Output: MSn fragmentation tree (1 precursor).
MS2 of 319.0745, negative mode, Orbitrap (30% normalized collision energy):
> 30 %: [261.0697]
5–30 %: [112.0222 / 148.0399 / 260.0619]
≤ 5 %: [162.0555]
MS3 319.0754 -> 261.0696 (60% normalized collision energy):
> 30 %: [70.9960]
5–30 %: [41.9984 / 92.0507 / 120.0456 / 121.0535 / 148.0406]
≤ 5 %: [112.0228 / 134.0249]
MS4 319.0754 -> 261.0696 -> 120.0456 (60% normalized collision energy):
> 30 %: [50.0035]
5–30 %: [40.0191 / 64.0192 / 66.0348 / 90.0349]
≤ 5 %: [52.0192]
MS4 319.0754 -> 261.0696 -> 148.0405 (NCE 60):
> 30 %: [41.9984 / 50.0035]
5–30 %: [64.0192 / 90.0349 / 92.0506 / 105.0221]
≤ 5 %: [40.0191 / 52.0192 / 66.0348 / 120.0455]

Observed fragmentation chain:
C15H15N2O4S- -(C2H2O2)-> C13H13N2O2S- -(C6H7NOS)-> C7H6NO-
C15H15N2O4S- -(C2H2O2)-> C13H13N2O2S- -(C5H7NS)-> C8H6NO2-
adduct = [M-H]-
formula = C15H16N2O4S
smiles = Cc1nc(C)c(C(=O)Nc2ccc(OCC(=O)O)cc2C)s1
